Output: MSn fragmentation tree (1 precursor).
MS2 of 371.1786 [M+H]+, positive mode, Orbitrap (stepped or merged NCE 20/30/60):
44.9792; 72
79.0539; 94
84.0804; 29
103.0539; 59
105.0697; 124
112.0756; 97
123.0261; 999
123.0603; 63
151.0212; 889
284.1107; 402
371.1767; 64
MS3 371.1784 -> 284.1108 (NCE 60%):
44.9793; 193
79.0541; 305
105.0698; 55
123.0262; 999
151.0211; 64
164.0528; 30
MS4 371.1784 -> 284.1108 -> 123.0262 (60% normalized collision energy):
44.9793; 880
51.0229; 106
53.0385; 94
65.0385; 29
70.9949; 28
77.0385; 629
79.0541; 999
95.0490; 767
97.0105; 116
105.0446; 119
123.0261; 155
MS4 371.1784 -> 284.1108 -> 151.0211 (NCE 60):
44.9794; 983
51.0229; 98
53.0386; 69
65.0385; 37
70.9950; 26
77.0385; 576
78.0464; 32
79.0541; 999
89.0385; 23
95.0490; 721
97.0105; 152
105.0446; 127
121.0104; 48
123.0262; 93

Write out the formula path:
C21H27N2O2S+ -(C4H9NO)-> C17H18NOS+ -(C10H11NO)-> C7H7S+
C21H27N2O2S+ -(C4H9NO)-> C17H18NOS+ -(C9H11N)-> C8H7OS+
Which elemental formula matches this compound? C21H26N2O2S. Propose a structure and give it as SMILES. Cc1cccc(C(CNC(=O)c2sccc2C2CC2)N2CCOCC2)c1.
